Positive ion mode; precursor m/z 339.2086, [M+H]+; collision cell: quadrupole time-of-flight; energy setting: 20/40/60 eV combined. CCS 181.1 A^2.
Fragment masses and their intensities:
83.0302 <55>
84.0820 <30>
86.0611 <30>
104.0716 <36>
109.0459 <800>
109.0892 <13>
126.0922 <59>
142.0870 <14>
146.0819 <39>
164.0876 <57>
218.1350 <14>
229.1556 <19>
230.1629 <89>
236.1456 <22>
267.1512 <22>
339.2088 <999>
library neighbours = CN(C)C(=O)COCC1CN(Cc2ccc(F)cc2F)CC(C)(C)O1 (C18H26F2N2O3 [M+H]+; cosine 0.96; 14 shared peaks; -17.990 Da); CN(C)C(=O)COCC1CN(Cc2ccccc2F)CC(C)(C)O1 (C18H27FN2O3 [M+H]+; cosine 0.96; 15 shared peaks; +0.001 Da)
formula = C18H27FN2O3
groups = amide, tertiary amine, benzene ring, morpholine, aryl fluoride
smiles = CN(C)C(=O)COCC1CN(Cc2ccc(F)cc2)CC(C)(C)O1
